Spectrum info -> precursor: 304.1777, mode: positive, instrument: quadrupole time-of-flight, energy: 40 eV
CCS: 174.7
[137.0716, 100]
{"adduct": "[M+H]+", "neutral_mass": "303.1695", "candidate_formulas": "C10H24F3N5S (-0.1 ppm), C15H21N5O2 (+3.0 ppm), C14H26ClN3O2 (-3.1 ppm), C12H25ClF3N3 (+5.0 ppm), C12H22F5N3 (-9.8 ppm); 15 CHNOPSFCl formulas within 10 ppm", "formula": "C15H21N5O2", "fragments": "137.0716 C7H9N2O+", "smiles": "Cc1c(C(=O)NC2CCCC2Oc2cn[nH]c2)c(C)nn1C"}
